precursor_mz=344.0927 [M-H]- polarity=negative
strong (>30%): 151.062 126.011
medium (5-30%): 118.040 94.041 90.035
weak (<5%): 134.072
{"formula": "C16H16ClN5O2", "precursor_ion": "C16H15ClN5O2-", "fragments": "151.062 C6H7N4O-, 126.011 C6H5ClN-, 94.041 C4H4N3-", "groups": "amide; lactam; benzene ring; aryl chloride", "smiles": "CNC(=O)c1ccc(NC2CC(=O)N(c3ccccc3Cl)C2)nn1", "instrument": "Bruker timsTOF Pro 2", "collision_energy": "40 eV", "ccs": "187.1"}
